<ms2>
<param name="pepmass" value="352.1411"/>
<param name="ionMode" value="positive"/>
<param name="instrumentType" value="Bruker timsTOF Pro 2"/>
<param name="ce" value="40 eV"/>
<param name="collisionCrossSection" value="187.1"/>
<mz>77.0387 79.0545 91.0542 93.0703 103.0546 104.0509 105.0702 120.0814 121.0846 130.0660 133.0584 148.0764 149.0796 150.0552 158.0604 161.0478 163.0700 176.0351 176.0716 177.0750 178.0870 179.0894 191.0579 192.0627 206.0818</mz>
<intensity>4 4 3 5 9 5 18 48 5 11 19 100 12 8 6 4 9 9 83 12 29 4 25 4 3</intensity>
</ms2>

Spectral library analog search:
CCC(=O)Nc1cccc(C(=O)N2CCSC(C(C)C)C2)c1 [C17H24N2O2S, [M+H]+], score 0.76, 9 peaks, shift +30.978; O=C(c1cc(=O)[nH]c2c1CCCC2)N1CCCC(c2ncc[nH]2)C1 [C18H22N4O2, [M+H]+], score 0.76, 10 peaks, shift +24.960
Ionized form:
[M+H]+
Formula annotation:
C18H17N5O3
Indicative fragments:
77.0387 = phenyl
Enter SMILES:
Cc1cc2c(cc1NC(=O)C(C)n1nnc(-c3ccccc3)n1)OCO2
